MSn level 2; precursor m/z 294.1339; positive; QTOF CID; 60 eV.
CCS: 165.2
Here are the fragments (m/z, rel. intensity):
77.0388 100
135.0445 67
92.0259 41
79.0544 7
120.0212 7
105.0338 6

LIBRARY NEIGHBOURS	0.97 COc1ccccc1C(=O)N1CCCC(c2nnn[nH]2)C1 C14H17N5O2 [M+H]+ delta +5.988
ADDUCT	[M+H]+
FORMULA	C15H19NO5
GROUPS	carboxylic acid; amide; methoxy; benzene ring
SMILES	COc1ccccc1C(=O)NCC1(C(=O)O)CCOCC1
NAME	4-{[(2-methoxyphenyl)formamido]methyl}oxane-4-carboxylic acid
